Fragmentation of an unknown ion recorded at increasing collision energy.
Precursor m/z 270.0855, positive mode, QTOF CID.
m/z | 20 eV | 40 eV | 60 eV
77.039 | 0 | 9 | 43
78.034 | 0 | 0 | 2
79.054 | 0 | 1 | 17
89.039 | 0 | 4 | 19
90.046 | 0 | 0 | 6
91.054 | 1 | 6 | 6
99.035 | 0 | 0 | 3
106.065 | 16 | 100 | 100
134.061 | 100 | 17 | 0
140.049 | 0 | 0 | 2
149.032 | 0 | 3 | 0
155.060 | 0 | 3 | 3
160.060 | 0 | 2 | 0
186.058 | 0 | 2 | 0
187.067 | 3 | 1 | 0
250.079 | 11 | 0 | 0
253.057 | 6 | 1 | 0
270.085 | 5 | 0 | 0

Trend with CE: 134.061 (C8H8NO+) dominant early, 106.065 (C7H8N+) dominant late.
Adduct: [M+H]+. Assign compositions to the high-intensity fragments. 250.079 C12H10F2N3O+, 134.061 C8H8NO+, 106.065 C7H8N+, 89.039 C7H5+, 79.054 C6H7+, 77.039 C6H5+. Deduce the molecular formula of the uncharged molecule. C12H10F3N3O. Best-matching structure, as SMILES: FC(F)(F)c1ccn(Cc2ccc(C(N)=O)cc2)n1. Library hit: 4-{[3-(trifluoromethyl)-1H-pyrazol-1-yl]methyl}benzamide.
